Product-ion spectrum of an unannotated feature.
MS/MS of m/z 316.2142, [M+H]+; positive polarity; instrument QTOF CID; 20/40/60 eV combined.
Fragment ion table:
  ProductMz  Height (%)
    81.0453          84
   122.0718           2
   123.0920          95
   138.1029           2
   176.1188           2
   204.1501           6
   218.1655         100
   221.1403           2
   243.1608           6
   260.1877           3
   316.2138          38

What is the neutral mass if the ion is [M+H]+? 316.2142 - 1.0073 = 315.2069 Da.
Mass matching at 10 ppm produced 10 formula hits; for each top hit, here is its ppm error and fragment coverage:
C15H30N3O2P -2.0 ppm, 64%
C16H30ClN3O -2.6 ppm, 64%
C17H25N5O +3.2 ppm, 100%
Consensus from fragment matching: C17H25N5O (+3.2 ppm error, RDBE 8).
Fragment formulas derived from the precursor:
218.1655 C13H20N3+, loss of C4H6N2O
204.1501 C12H18N3+, loss of C5H8N2O
123.0920 C7H11N2+, loss of C10H15N3O
81.0453 C4H5N2+, loss of C13H21N3O
Here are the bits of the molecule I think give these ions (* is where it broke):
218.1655 *C12CCC1CCN2Cc1ccn(C(C)C)n1
123.0920 *Cc1ccn(C(C)C)n1
81.0453 *Cc1ccn(*)n1
These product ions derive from CCc1nnc(C23CCC2CCN3Cc2ccn(C(C)C)n2)o1, molecular formula C17H25N5O.
